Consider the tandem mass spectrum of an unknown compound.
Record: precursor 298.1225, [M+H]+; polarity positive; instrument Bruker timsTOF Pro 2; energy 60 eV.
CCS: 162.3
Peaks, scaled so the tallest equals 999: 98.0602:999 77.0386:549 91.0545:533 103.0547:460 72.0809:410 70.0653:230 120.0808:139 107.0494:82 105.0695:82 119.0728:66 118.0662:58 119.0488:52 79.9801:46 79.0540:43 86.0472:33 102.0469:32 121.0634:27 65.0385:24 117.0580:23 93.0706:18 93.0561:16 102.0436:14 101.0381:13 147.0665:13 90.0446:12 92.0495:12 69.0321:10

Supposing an [M+H]+ ion, M works out to 298.1225 - 1.0073 = 297.1152 Da.
32 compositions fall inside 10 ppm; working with C13H19N3O3S (+1.7 ppm; RDBE 6).
Going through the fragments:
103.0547 C8H7+, loss of C5H13N3O3S
98.0602 C5H8NO+, loss of C8H12N2O2S
91.0545 C7H7+, loss of C6H13N3O3S; benzyl/tropylium
77.0386 C6H5+, loss of C7H15N3O3S; phenyl
72.0809 C4H10N+, loss of C9H10N2O3S
Fragment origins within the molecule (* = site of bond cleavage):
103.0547 *CCc1ccc(*)cc1
98.0602 *C(=O)N1CCCC1
91.0545 *Cc1ccc(*)cc1
77.0386 *c1ccc(*)cc1
Our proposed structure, NS(=O)(=O)c1ccc(CCNC(=O)N2CCCC2)cc1, matches the formula C13H19N3O3S.
